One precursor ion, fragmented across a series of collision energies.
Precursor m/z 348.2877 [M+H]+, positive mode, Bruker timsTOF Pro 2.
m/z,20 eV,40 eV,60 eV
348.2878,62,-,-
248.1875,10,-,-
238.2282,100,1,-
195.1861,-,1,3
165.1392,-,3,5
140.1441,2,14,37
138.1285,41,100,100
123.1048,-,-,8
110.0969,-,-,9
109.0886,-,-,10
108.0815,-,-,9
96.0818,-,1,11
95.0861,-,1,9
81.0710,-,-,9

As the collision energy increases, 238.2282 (C14H28N3+) gives way to 138.1285 (C9H16N+) as the dominant ion.
{"formula": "C18H33N7", "smiles": "CC(c1nnnn1C1CC1)N1CCC(C)(CN2CCN(C)CC2)CC1"}
